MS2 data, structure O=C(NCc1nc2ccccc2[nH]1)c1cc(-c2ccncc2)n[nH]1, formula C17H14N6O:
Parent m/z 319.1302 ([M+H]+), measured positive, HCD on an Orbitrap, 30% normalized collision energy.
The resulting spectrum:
131.060 [999]
148.087 [163]
189.077 [61]
190.061 [94]
319.130 [326]
